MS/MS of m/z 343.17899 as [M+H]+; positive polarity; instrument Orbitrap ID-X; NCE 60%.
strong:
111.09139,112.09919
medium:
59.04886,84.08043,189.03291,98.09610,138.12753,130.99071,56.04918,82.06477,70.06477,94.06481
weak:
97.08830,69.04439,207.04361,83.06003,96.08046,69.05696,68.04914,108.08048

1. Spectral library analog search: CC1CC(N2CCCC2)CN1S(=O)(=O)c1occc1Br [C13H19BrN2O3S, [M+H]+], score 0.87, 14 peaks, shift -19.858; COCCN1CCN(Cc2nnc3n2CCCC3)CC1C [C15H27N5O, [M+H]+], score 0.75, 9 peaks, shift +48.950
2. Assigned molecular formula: C15H26N4O3S
3. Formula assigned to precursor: C15H27N4O3S+
4. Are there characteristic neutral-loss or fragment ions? 70.06477 = pyrrolinium (proline/pyrrolidine immonium)
5. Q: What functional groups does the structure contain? methoxy; tertiary amine; sulfonamide; pyrrolidine; pyrazole
6. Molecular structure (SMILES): COCCn1cc(S(=O)(=O)N2CC(N3CCCC3)CC2C)cn1
